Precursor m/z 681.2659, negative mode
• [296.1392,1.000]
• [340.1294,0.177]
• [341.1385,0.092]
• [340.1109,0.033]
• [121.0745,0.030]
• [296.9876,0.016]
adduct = [2M-H]-
formula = C18H19N3O4
fragments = 340.1294 C18H18N3O4-, 296.1392 C17H18N3O2-
smiles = O=C(O)C(NC(=O)c1cnn2c1CCCC2)c1ccc2c(c1)CCO2
instrument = Bruker timsTOF Pro 2
collision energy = 40 eV
ccs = 264.6
